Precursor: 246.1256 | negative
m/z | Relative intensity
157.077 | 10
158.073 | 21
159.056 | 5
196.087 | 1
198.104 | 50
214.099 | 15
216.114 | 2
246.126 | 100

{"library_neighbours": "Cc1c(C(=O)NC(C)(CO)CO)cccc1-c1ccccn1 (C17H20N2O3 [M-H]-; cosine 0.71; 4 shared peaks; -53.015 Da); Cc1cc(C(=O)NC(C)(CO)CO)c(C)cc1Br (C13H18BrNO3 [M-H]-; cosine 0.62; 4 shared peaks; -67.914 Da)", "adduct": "[M-H]-", "neutral_mass": "247.1321", "formula": "C13H17N3O2", "fragments": "214.099 C12H12N3O-; 198.104 C12H12N3-; 158.073 C9H8N3-", "smiles": "Cc1cccc2c(NC(C)(CO)CO)ncnc12", "instrument": "Bruker timsTOF Pro 2", "collision_energy": "20 eV", "ccs": "156.9"}
